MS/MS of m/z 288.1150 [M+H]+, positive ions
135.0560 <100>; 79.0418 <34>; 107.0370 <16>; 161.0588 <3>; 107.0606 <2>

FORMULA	C15H14FN3O2
RDBE	10
SMILES	O=C(CNC(=O)c1ccncc1)NCc1cccc(F)c1
NAME	N-[(3-fluorophenyl)methyl]-2-[(pyridin-4-yl)formamido]acetamide
INSTRUMENT	Bruker timsTOF Pro 2
COLLISION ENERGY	40 eV
CCS	179.8
